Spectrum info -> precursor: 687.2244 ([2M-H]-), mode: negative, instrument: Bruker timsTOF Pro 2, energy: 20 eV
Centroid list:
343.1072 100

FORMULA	C16H17ClN6O
